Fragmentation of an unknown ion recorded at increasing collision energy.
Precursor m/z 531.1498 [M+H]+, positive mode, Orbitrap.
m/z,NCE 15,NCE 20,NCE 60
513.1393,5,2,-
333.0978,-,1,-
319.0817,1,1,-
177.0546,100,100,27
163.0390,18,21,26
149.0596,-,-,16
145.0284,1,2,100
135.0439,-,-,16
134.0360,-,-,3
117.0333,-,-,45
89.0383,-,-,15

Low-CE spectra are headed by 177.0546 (C10H9O3+); high-CE spectra are headed by 145.0284 (C9H5O2+).
1. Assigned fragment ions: 177.0546 C10H9O3+, 163.0390 C9H7O3+, 149.0596 C9H9O2+, 145.0284 C9H5O2+, 135.0439 C8H7O2+, 117.0333 C8H5O+, 89.0383 C7H5+
2. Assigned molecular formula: C26H26O12
3. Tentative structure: COc1ccc(C=CC(=O)OC2C(O)CC(O)(C(=O)O)CC2OC(=O)C=Cc2ccc(O)c(O)c2)cc1O
